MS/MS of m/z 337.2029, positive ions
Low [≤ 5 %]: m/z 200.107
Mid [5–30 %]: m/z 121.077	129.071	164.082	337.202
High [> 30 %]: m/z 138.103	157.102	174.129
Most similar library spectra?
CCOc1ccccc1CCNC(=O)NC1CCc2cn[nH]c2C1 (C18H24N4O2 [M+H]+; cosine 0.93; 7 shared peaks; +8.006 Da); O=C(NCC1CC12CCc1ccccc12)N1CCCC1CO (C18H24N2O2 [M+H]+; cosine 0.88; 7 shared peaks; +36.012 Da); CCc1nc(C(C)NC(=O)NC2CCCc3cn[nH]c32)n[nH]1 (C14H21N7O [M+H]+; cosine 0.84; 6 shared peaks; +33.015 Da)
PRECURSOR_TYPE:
[M+H]+
Anyone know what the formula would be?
C20H24N4O
Mass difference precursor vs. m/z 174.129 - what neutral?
C8H9N3O
What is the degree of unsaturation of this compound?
11
Putative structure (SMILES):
O=C(NCC1CC12CCc1ccccc12)NC1CCc2[nH]ncc2C1
Instrument:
Bruker timsTOF Pro 2
Energy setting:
20 eV
CCS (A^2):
172.9
